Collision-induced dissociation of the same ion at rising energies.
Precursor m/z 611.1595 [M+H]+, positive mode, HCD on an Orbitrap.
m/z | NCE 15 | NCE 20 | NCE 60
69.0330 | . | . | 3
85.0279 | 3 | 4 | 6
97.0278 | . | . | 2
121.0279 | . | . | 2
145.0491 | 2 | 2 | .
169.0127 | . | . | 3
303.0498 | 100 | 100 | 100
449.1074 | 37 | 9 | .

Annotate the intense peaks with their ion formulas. 449.1074 C21H21O11+, 303.0498 C15H11O7+. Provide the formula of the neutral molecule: C27H30O16. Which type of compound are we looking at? Flavonoids. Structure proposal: CC1OC(Oc2cc(O)c3c(=O)c(OC4OC(CO)C(O)C(O)C4O)c(-c4ccc(O)cc4)oc3c2O)C(O)C(O)C1O. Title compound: Sinocrassoside C1. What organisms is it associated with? Sinocrassula indica, Sedum sarmentosum.
